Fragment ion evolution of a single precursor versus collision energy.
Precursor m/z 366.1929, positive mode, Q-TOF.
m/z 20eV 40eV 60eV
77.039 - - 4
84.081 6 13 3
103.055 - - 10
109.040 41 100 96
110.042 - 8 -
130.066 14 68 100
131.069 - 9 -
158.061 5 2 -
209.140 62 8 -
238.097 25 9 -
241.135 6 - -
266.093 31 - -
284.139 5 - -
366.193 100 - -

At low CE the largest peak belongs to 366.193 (C20H24N5O2+); by high CE, 130.066 (C9H8N+) is largest.
Determine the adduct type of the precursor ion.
[M+H]+
Q: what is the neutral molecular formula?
C20H23N5O2
Suggested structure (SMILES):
Cn1cc(C(=O)NC2CCN(C(=O)Cc3c[nH]c4ccccc34)CC2)cn1
Which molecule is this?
N-{1-[2-(1H-indol-3-yl)acetyl]piperidin-4-yl}-1-methyl-1H-pyrazole-4-carboxamide
